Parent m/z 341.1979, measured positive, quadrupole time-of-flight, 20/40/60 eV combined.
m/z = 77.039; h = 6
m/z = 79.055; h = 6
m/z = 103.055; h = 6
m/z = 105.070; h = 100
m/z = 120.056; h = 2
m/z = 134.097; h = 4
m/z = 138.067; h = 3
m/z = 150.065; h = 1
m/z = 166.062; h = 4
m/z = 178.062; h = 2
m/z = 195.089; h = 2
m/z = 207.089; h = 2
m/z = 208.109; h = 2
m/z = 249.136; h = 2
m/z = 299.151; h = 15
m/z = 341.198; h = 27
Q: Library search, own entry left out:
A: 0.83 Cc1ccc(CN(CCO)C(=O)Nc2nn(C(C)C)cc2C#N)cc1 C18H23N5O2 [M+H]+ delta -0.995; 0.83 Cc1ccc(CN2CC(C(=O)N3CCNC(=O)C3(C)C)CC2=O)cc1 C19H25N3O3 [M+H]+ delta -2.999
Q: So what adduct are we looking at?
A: [M+H]+
Q: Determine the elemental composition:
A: C19H24N4O2
Q: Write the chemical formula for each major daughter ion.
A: 299.151 C16H19N4O2+; 105.070 C8H9+; 79.055 C6H7+
Q: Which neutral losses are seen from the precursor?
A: C3H6 (propene) to 299.151
Q: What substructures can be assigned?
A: amide; lactam; benzene ring; pyrazole
Q: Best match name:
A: 1-[(4-methylphenyl)methyl]-5-oxo-N-[1-(propan-2-yl)-1H-pyrazol-5-yl]pyrrolidine-3-carboxamide
Q: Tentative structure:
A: Cc1ccc(CN2CC(C(=O)Nc3ccnn3C(C)C)CC2=O)cc1
